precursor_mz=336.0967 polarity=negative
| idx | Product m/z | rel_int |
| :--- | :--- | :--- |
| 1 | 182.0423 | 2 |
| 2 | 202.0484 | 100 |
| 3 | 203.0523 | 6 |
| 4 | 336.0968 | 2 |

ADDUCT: [M-H]-
NEUTRAL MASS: 337.1038
FORMULA: C16H14F3N3O2
FRAGMENTS: 202.0484 C9H7F3NO-
SMILES: CC(C(=O)N1CCOc2ccc(C(F)(F)F)cc21)c1cncnc1
INSTRUMENT: Bruker timsTOF Pro 2
COLLISION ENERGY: 20 eV
CCS: 171.4
